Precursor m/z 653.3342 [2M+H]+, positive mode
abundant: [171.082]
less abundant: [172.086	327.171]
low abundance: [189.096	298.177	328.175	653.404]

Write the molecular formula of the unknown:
C19H22N2O3
Major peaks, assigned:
327.171 C19H23N2O3+; 171.082 C12H11O+
What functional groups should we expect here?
amide, lactam, methoxy, benzene ring
Best-matching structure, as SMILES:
COc1cc(CNC(=O)C2CC(C)CC(=O)N2)cc2ccccc12
Known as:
(2S,4S)-N-[(4-methoxynaphthalen-2-yl)methyl]-4-methyl-6-oxopiperidine-2-carboxamide
Which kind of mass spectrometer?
Bruker timsTOF Pro 2
Which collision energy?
40 eV
Collision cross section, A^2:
240.0
